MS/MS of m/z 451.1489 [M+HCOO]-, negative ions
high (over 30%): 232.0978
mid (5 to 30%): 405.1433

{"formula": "C21H21F3N2O3", "fragments": "405.1433 C21H20F3N2O3-, 232.0978 C13H14NO3-", "smiles": "COc1ccc(CCNC(=O)C2CC(=O)N(c3cccc(C(F)(F)F)c3)C2)cc1", "instrument": "Bruker timsTOF Pro 2", "collision_energy": "20 eV", "ccs": "201.0"}
